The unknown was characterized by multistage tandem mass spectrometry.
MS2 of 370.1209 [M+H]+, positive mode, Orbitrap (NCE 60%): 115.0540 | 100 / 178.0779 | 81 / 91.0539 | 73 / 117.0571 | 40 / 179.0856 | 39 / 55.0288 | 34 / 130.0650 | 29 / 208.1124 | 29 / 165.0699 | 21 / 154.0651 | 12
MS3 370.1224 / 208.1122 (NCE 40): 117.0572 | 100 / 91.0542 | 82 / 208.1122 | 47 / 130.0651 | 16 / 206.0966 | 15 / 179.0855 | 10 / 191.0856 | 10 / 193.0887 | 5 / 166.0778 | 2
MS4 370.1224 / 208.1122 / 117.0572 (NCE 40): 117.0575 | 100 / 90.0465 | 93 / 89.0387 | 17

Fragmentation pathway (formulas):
C19H20N3O3S+, minus C4H6N2O3S gives C15H14N+, minus C7H7 gives C8H7N+
Formula: C19H19N3O3S
Smiles: Cc1onc(N)c1S(=O)(=O)N1Cc2ccccc2C(c2ccccc2)C1
Name: 5-methyl-4-[(4-phenyl-1,2,3,4-tetrahydroisoquinolin-2-yl)sulfonyl]-1,2-oxazol-3-amine
